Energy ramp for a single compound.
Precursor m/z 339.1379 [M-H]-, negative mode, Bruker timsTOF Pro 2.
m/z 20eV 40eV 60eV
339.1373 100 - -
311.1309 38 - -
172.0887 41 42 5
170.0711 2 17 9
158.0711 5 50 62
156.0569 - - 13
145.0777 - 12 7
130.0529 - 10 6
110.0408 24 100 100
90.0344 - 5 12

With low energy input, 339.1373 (C17H16FN6O-) is the prominent product ion; with high energy input, 110.0408 (C6H5FN-) is.
1. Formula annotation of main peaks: 158.0711 C9H8N3-; 156.0569 C9H6N3-; 110.0408 C6H5FN-; 90.0344 C6H4N-
2. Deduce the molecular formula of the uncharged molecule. C17H17FN6O
3. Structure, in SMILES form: Cc1ccc(NCC(=O)Nc2cccc(F)c2)cc1-n1nnnc1C
